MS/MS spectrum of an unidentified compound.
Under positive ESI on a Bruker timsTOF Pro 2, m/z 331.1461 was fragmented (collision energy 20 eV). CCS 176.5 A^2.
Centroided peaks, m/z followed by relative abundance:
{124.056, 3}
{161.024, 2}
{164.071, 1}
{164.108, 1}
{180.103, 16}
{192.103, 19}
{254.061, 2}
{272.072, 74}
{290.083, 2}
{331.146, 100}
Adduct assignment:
[M+H]+
Give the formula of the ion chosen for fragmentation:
C18H20FN2O3+
Molecular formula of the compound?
C18H19FN2O3
DBE:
10
Resolved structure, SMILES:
c1cc(OCC(=O)Nc2cccc(F)c2)cc(C(=O)N(C)CC)c1
